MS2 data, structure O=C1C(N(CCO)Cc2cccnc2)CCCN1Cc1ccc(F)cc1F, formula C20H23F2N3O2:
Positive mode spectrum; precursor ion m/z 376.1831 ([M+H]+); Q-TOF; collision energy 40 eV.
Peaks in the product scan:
Major (30-100%):
92.0498 [C6H6N+] / 127.0360 [C7H5F2+] / 196.0940 [C11H12F2N+] / 205.1338 [C12H17N2O+]
Moderate (5-30%):
94.0655 [C6H8N+] / 112.0760 [C6H10NO+]
